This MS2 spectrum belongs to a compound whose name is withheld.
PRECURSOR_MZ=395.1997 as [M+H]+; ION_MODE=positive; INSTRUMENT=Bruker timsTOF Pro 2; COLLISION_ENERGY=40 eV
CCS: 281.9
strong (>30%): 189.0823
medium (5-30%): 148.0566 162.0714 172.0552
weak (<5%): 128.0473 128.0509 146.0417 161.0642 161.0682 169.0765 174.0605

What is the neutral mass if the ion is [M+H]+? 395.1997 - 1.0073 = 394.1924 Da.
85 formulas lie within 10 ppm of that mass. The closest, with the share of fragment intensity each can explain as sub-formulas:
C20H30N2O4S -0.5 ppm, 99%
C18H24F2N6O2 -1.2 ppm, 99%
C21H23FN6O +1.7 ppm, 99%
C21H31FN2S2 +2.9 ppm, 99%
Tie-break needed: C21H23FN6O = C20H30N2O4S on fragment coverage. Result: C21H23FN6O (+1.7 ppm, RDBE 13).
Reading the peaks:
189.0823 C11H10FN2+, loss of C10H14N4O
174.0605 C10H7FN2+, loss of C11H17N4O
172.0552 C11H7FN+, loss of C10H17N5O
Which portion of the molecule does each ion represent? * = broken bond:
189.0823 *C(c1ccc(F)cc1)c1ccn(C)n1
174.0605 *C(c1ccc(F)cc1)c1ccn(*)n1
Identified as Cn1ccc(C(NC(=O)N2CCC(c3ccncn3)CC2)c2ccc(F)cc2)n1 (molecular formula C21H23FN6O).
